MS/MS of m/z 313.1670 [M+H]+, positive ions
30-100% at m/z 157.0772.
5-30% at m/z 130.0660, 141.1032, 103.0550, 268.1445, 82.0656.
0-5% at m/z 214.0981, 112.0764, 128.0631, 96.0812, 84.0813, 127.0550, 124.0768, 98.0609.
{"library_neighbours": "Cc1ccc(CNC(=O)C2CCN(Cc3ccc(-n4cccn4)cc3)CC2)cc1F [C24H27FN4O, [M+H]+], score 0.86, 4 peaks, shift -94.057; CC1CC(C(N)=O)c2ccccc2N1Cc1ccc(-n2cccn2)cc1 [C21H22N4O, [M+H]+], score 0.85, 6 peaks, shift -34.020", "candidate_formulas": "C17H20N4O2 (+3.5 ppm), C14H24N4O2S (-7.3 ppm), C16H24O6 (+7.8 ppm); 31 CHNOPSFCl formulas within 10 ppm", "formula": "C17H20N4O2", "fragments": "268.1445 C16H18N3O+, 157.0772 C10H9N2+, 141.1032 C7H13N2O+", "neutral_losses": "CH3NO (formamide (or NH3 + CO)) to 268.1445", "smiles": "C1CC(C(N)=O)CCN1C(=O)Cn1cc(-c2ccccc2)cn1", "instrument": "Bruker timsTOF Pro 2", "collision_energy": "40 eV", "ccs": "175.4"}
